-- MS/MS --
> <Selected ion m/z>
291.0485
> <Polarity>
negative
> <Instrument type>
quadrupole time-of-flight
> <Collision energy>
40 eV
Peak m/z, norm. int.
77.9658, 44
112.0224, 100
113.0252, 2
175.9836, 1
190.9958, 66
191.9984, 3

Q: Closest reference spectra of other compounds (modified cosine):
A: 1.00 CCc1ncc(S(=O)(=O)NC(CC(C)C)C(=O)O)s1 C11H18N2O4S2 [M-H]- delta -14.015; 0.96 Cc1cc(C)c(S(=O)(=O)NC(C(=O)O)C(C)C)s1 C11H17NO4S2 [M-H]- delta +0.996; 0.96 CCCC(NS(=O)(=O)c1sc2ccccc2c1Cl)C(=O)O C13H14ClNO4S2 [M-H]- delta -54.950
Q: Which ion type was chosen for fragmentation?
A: [M-H]-
Q: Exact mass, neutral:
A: 292.0551
Q: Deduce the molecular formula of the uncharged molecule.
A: C10H16N2O4S2
Q: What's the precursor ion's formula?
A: C10H15N2O4S2-
Q: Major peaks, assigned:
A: 190.9958 C5H7N2O2S2-; 112.0224 C5H6NS-; 77.9658 NO2S-
Q: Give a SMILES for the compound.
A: CCc1ncc(S(=O)(=O)NC(C(=O)O)C(C)C)s1
